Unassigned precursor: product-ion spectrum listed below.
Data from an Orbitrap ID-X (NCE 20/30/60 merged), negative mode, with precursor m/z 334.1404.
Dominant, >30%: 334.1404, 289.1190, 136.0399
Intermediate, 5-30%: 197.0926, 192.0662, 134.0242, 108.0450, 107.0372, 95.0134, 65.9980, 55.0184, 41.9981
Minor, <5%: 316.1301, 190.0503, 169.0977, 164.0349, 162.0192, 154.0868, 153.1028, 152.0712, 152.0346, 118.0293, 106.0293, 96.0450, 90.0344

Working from [M-H]-: M = 334.1404 + 1.0073 = 335.1477 Da.
The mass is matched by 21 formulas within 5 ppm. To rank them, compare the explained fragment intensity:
C14H23F2N3O2S -0.7 ppm, 100%
C16H21N3O5 -1.3 ppm, 100%
C15H27FNO2PS -2.2 ppm, 83%
Equal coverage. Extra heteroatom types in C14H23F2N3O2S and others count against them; C16H21N3O5 stands (-1.3 ppm, RDBE 8).
Reading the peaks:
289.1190 C15H17N2O4-, loss of formamide (or NH3 + CO) (CH3NO)
197.0926 C9H13N2O3-, loss of C7H7NO2
192.0662 C10H10NO3-, loss of C6H10N2O2
136.0399 C7H6NO2-, loss of C9H14N2O3
134.0242 C7H4NO2-, loss of C9H16N2O3
108.0450 C6H6NO-, loss of C10H14N2O4
55.0184 C3H3O-, loss of C13H17N3O4
Bond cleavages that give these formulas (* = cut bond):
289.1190 *C1(O)CCCN(C(C)C(=O)Nc2ccc3c(c2)OCO3)C1
197.0926 *C(=O)C(C)N1CCCC(O)(C(N)=O)C1
192.0662 *C(C)C(=O)Nc1ccc2c(c1)OCO2
136.0399 *Nc1ccc2c(c1)OCO2
Formula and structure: C16H21N3O5; CC(C(=O)Nc1ccc2c(c1)OCO2)N1CCCC(O)(C(N)=O)C1
